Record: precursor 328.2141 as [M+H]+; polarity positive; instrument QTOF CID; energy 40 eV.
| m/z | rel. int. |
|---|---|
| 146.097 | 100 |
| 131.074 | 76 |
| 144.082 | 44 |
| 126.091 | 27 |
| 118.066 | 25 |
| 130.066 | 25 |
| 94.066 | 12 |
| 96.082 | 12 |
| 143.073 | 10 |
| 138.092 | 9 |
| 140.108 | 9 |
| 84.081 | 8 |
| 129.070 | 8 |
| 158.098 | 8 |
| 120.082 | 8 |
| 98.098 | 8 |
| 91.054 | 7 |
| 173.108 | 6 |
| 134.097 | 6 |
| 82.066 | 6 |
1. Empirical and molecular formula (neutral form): C18H25N5O
2. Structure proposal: Cc1ccccc1-n1cc(CNCC2CN(C3CC3)CCO2)nn1
